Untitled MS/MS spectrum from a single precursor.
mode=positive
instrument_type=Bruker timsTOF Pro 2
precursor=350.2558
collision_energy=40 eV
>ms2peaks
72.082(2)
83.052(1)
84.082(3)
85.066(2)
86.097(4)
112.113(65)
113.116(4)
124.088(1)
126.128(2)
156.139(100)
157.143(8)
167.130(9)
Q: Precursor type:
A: [M+H]+
Q: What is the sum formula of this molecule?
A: C18H31N5O2
Q: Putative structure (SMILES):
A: CC(C)C(NC1CCOCC1)C(=O)N1CCN(c2cnn(C)c2)CC1
